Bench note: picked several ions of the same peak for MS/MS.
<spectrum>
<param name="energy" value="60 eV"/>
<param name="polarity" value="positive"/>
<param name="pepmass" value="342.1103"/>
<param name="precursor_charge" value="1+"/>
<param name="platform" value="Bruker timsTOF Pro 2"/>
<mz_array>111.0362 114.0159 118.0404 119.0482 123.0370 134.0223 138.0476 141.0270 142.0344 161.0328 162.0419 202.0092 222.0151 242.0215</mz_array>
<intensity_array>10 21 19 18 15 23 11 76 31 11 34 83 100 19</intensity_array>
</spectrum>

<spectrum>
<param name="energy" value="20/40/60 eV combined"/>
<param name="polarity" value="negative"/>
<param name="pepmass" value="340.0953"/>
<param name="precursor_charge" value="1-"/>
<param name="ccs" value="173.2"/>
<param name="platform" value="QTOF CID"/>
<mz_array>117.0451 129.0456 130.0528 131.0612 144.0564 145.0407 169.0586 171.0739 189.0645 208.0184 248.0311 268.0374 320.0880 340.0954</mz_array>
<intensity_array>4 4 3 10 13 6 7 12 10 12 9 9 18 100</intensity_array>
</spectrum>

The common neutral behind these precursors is 341.1030 from 342.1103 as [M+H]+, 341.1026 from 340.0953 as [M-H]-.
FORMULA: C12H18F3N3O3S
FRAGMENTS: from the [M+H]+ precursor, 242.0215 C6H7F3N3O2S+, 161.0328 C6H4F3N2+
SMILES: C(CC)(CO)NS(=O)(=O)c1cnc(NCC)c(C(F)(F)F)c1
